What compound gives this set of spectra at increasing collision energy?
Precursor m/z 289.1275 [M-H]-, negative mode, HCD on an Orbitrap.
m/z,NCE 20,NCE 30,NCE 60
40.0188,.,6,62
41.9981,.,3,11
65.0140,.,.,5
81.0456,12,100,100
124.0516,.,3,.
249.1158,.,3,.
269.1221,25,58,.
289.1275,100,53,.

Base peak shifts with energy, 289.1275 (C12H16F3N4O-) first, then 81.0456 (C4H5N2-) at the top of the ramp.
Q: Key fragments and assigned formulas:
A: 269.1221 C12H15F2N4O-; 81.0456 C4H5N2-; 41.9981 CNO-; 40.0188 C2H2N-
Q: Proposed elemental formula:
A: C12H17F3N4O
Q: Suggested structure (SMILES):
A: Cc1cc(C(=O)NCC2CCN(CC(F)(F)F)C2)n[nH]1
